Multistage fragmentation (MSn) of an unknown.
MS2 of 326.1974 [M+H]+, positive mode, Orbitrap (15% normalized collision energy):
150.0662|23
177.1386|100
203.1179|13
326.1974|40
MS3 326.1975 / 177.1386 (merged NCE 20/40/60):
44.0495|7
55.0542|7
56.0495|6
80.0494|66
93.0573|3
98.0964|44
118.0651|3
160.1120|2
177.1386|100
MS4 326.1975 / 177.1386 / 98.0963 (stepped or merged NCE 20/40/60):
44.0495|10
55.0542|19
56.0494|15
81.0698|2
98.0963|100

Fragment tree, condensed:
C18H24N5O+, minus C7H7N3O gives C11H17N2+, minus C5H5N gives C6H12N+
FORMULA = C18H23N5O
SMILES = C(=O)(NCc1ccnc(C)n1)N1CCCCCC1c1ccncc1
